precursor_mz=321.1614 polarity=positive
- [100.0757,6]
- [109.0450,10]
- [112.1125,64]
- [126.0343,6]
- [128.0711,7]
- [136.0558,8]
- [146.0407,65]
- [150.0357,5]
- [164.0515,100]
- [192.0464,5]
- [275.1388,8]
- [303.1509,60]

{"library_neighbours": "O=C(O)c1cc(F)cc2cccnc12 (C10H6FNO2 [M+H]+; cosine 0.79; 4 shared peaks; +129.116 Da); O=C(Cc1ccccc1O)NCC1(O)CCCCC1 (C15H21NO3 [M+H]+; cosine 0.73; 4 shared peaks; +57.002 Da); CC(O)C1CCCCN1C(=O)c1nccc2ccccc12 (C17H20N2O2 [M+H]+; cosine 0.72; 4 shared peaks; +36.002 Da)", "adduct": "[M+H]+", "candidate_formulas": "C12H24F4N2OS (-1.3 ppm), C17H21FN2O3 (+1.6 ppm), C15H26FO4P (-3.6 ppm), C10H18F2N8O2 (+6.4 ppm), C12H24N4O4S (+7.2 ppm); 34 CHNOPSFCl formulas within 10 ppm", "formula": "C17H21FN2O3", "fragments": "303.1509 C17H20FN2O2+; 275.1388 C15H19N2O3+; 164.0515 C9H7FNO+; 146.0407 C9H5FN+; 136.0558 C8H7FN+; 128.0711 C6H10NO2+; 112.1125 C7H14N+; 109.0450 C7H6F+", "neutral_losses": "H2O (water) to 303.1509", "groups": "amide, lactam, alcohol, benzene ring, aryl fluoride", "smiles": "CC(C)(O)CN(C(=O)CC1C(=O)Nc2c(F)cccc21)C1CC1", "instrument": "Bruker timsTOF Pro 2", "collision_energy": "20/40/60 eV combined", "ccs": "172.9"}
